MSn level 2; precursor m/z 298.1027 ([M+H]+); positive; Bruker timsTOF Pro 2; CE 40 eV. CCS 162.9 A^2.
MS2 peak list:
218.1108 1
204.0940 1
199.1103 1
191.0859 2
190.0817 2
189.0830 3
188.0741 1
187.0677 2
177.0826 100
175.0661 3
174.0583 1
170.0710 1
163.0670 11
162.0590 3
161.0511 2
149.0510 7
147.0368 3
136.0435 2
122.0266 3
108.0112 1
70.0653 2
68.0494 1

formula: C13H16FN3O2S
groups: aniline nitrogen; nitrile; sulfonamide; benzene ring; aryl fluoride
smiles: CS(=O)(=O)N1CCCN(c2ccc(C#N)cc2F)CC1
name: 3-fluoro-4-(4-methanesulfonyl-1,4-diazepan-1-yl)benzonitrile
